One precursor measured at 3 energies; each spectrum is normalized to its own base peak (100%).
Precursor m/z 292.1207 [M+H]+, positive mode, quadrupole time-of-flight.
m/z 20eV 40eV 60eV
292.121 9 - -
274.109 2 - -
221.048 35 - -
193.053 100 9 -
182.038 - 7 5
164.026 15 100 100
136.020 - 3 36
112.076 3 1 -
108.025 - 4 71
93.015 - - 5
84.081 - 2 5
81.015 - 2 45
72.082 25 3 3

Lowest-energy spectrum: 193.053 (C8H6FN4O+) on top. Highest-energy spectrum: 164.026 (C7H3FN3O+) on top.
- Formula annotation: C13H14FN5O2
- 2D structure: C(=O)(CNC(=O)c1cc(F)cc2n[nH]nc12)N1CCCC1
